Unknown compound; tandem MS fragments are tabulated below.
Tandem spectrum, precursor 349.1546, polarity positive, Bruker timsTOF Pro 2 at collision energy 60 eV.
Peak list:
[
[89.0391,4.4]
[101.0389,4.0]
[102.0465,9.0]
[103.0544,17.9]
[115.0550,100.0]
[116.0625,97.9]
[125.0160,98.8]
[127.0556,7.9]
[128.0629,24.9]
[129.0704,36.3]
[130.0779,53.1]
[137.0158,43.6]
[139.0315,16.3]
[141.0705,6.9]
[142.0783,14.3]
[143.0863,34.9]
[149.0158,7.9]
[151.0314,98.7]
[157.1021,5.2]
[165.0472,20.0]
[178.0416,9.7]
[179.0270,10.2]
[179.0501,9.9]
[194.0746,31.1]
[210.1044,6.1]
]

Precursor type [M+H]+; M(neutral) = 349.1546 - 1.0073 = 348.1473 Da.
Of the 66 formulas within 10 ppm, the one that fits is C16H21ClN6O (+2.3 ppm, RDBE 9).
MS2 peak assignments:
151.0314 C9H8Cl+, loss of C7H14N6O
130.0779 C10H10+, loss of C6H12ClN6O
125.0160 C7H6Cl+, loss of C9H16N6O; chlorobenzyl
116.0625 C9H8+, loss of C7H14ClN6O
115.0550 C9H7+, loss of C7H15ClN6O
The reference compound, c1cc(Cl)ccc1C1(C)CCN(C(=O)NCc2nnn(C)n2)CC1, has the formula C16H21ClN6O.
